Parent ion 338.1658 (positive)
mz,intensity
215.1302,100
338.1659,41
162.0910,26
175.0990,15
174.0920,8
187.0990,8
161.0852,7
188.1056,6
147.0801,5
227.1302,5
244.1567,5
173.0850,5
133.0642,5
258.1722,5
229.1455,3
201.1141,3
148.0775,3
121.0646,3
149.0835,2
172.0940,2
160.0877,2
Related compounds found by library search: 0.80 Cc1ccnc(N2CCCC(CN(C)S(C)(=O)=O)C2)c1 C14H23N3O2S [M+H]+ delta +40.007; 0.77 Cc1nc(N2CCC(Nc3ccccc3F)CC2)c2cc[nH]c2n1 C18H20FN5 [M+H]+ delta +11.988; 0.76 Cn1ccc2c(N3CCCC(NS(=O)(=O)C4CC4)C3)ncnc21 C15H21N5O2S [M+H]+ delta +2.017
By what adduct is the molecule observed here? [M+H]+
What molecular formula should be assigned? C15H23N5O2S
Identify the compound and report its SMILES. Cc1nc(N2CCCC(CN(C)S(C)(=O)=O)C2)c2cc[nH]c2n1
Instrument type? Bruker timsTOF Pro 2
Which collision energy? 40 eV
Collision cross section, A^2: 171.5
